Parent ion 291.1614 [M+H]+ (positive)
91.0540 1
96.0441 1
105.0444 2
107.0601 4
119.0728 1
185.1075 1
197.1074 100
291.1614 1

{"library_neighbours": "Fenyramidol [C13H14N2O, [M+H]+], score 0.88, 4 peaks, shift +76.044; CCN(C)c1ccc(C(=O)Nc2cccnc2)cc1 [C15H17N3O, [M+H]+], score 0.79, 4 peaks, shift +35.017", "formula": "C18H18N4", "precursor_ion": "C18H19N4+", "class": "Benzylamines", "smiles": "c1ccc(NCc2ccc(CNc3ccccn3)cc2)nc1", "instrument": "Orbitrap ID-X", "collision_energy": "30% (normalized)"}
